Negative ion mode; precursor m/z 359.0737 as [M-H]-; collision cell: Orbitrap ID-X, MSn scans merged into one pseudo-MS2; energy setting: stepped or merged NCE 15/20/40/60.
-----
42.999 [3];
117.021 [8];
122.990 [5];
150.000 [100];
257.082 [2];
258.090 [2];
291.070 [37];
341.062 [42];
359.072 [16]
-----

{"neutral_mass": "360.0815", "formula": "C14H19BCl2N2O4", "groups": "amide, benzene ring, aryl chloride", "smiles": "CC(C)CC(NC(=O)CNC(=O)c1cc(Cl)ccc1Cl)B(O)O", "name": "Ixazomib"}
